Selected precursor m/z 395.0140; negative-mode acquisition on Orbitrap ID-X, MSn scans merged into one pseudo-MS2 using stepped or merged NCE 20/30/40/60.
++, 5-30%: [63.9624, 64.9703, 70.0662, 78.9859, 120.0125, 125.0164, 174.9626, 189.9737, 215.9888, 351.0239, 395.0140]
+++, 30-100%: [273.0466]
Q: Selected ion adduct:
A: [M-H]-
Q: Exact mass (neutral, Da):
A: 396.0217
Q: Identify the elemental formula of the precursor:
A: C13H16ClN2O6S2-
Q: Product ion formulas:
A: 351.0239 C12H16ClN2O4S2-, 273.0466 C11H14ClN2O2S-, 215.9888 C8H7ClNO2S-, 174.9626 C6H4ClO2S-, 63.9624 O2S-
Q: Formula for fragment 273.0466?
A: C11H14ClN2O2S-
Q: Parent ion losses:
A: CO2 (carbon dioxide) to 351.0239
Q: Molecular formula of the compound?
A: C13H17ClN2O6S2
Q: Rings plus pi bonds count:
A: 6
Q: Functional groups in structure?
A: carboxylic acid, sulfonamide, benzene ring, aryl chloride
Q: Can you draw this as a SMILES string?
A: CS(=O)(=O)N1CCCN(S(=O)(=O)c2cc(Cl)cc(C(=O)O)c2)CC1
